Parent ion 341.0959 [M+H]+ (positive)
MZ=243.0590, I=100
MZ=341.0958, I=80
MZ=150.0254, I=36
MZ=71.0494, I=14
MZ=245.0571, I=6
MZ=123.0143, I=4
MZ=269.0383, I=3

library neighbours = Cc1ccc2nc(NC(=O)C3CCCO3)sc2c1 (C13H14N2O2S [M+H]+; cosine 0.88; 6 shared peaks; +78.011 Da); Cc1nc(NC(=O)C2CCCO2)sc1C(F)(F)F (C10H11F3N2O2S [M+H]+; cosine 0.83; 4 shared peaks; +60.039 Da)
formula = C18H16N2O3S
precursor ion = C18H17N2O3S+
smiles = O=C(Nc1nc2ccc(Oc3ccccc3)cc2s1)C1CCCO1
name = N-(6-phenoxy-1,3-benzothiazol-2-yl)oxolane-2-carboxamide
instrument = Bruker timsTOF Pro 2
collision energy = stepped 20/40/60 eV
ccs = 185.3
